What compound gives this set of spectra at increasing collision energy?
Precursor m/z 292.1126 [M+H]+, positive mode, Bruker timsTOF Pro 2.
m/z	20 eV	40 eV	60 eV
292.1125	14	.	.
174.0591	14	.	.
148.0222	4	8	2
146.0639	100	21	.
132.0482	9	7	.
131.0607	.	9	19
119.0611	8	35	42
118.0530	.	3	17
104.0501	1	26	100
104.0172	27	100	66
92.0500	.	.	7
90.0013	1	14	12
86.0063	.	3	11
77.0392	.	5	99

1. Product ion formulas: 146.0639 C6H12NOS+; 131.0607 C8H7N2+; 119.0611 C7H7N2+; 118.0530 C7H6N2+; 104.0172 C3H6NOS+; 90.0013 C2H4NOS+; 86.0063 C3H4NS+; 77.0392 C6H5+
2. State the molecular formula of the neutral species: C14H17N3O2S
3. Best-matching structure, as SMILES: CC(C)NC(=O)CSCc1nc(-c2ccccc2)no1
4. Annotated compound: 2-{[(3-phenyl-1,2,4-oxadiazol-5-yl)methyl]sulfanyl}-N-(propan-2-yl)acetamide
